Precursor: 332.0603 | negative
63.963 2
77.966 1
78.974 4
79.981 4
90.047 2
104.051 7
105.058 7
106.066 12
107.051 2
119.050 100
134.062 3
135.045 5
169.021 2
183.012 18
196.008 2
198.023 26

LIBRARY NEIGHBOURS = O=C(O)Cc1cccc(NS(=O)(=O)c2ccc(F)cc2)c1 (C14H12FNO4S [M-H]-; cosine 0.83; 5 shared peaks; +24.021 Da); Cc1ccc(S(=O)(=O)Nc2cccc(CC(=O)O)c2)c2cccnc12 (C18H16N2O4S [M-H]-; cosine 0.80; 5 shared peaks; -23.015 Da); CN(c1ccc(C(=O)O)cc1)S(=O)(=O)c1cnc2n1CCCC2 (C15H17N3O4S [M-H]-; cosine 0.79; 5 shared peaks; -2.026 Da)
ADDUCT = [M-H]-
NEUTRAL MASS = 333.0671
CANDIDATE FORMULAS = C16H15NO5S (+1.4 ppm), C10H13F5N3O2P (+3.1 ppm), C15H18Cl2FNO2 (-6.9 ppm); 79 CHNOPSFCl formulas within 10 ppm
FORMULA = C16H15NO5S
FRAGMENTS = 198.023 C8H8NO3S-, 183.012 C8H7O3S-, 119.050 C8H7O-, 106.066 C7H8N-, 105.058 C7H7N-
SMILES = Cc1c(NS(=O)(=O)c2ccc3c(c2)COC3)cccc1C(=O)O
INSTRUMENT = Bruker timsTOF Pro 2
COLLISION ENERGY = 60 eV
CCS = 177.0
